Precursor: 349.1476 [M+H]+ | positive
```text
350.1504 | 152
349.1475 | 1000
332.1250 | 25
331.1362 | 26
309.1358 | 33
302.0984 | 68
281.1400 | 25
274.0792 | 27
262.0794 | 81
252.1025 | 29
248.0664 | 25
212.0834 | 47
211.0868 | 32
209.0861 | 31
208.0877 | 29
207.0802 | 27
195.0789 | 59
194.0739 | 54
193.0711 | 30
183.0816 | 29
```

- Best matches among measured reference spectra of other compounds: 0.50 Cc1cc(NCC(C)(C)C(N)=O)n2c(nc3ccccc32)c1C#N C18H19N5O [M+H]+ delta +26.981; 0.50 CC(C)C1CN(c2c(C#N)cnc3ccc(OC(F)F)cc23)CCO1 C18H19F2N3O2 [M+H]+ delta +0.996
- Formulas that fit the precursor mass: C17H18F2N4O2 (+1.6 ppm), C12H19ClF2N8 (+4.0 ppm), C16H22F2O6 (+5.4 ppm), C12H21FN6O3S (+6.7 ppm), C23H16N4 (+8.1 ppm); 74 CHNOPSFCl formulas within 10 ppm
- Determine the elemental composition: C17H18F2N4O2
- Fragment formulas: 309.1358 C17H17N4O2+, 262.0794 C13H10F2N3O+
- Give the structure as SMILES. c12ccc(OC(F)F)cc1c(N1CCN(CCO)CC1)c(C#N)cn2
- Instrument: Bruker timsTOF Pro 2
- Collision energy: stepped 20/40/60 eV
- CCS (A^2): 181.7
